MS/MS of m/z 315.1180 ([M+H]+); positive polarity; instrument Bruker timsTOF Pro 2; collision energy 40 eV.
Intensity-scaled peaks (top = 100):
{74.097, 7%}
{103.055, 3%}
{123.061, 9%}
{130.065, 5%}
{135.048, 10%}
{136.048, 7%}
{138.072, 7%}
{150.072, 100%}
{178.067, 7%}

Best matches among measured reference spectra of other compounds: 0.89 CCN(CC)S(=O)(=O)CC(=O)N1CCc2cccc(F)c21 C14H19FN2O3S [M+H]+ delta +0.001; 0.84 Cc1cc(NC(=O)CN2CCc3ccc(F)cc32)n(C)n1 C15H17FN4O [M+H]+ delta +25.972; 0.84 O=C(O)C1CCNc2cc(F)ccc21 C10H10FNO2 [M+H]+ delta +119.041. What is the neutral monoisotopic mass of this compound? 314.1100. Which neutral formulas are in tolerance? C14H19FN2O3S (+2.2 ppm), C12H21F3N2S2 (+2.9 ppm), C12H24FO4PS (-3.1 ppm), C9H20ClFN6OS (+4.9 ppm), C14H16F2N2O4 (+9.3 ppm); 51 CHNOPSFCl formulas within 10 ppm. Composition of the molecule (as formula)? C14H19FN2O3S. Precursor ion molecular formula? C14H20FN2O3S+. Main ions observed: 150.072 C9H9FN+; 138.072 C8H9FN+; 135.048 C5H11O2S+; 123.061 C8H8F+; 74.097 C4H12N+. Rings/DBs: 6. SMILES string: c12ccc(F)cc1N(C(=O)CS(=O)(=O)N(CC)CC)CC2.
